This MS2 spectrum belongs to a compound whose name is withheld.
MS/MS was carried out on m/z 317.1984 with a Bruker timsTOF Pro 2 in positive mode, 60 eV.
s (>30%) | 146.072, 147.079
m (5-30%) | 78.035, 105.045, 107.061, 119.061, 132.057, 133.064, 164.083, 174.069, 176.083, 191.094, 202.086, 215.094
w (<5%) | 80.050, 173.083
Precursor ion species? [M+H]+. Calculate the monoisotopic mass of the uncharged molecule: 316.1899. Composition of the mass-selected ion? C17H25N4O2+. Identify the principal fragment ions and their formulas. 215.094 C11H11N4O+, 191.094 C9H11N4O+, 176.083 C9H10N3O+, 174.069 C9H8N3O+, 173.083 C9H9N4+, 146.072 C8H8N3+, 132.057 C7H6N3+, 78.035 C5H4N+. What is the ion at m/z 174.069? C9H8N3O+. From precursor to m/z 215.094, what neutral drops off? C6H14O. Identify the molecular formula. C17H24N4O2. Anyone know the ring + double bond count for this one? 8. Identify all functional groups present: amide; methoxy; pyridine; pyrazole. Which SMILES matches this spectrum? COC1C(C)C(NC(=O)c2cnc3c(c2)c(C)nn3C)C1(C)C.
